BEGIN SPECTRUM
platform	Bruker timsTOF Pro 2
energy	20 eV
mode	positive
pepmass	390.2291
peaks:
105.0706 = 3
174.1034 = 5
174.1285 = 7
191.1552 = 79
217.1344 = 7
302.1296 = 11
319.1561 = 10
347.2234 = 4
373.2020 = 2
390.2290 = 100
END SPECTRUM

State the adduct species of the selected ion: [M+H]+. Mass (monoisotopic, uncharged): 389.2216. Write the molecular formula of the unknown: C23H27N5O. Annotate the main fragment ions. 319.1561 C19H19N4O+, 302.1296 C19H16N3O+, 217.1344 C13H17N2O+, 191.1552 C12H19N2+, 174.1285 C12H16N+. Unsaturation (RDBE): 13. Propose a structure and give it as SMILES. Cn1cc(-c2ccccc2)c(NC(=O)NCc2cccc(CN3CCCC3)c2)n1. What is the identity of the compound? 3-(1-methyl-4-phenyl-1H-pyrazol-3-yl)-1-({3-[(pyrrolidin-1-yl)methyl]phenyl}methyl)urea.
